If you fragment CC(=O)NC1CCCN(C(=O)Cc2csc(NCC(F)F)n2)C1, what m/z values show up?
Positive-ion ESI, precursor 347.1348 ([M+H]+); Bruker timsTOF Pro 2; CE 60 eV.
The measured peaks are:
mz,intensity,formula
70.996,6,
84.081,67,C5H10N+
86.006,17,C3H4NS+
92.031,9,
98.991,12,
106.047,3,
107.042,5,
114.002,30,
126.025,6,
126.093,8,C7H12NO+
127.033,8,
133.058,61,
150.020,11,
157.024,7,
177.030,100,C6H7F2N2S+
205.025,25,C7H7F2N2OS+
CCS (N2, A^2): 173.2
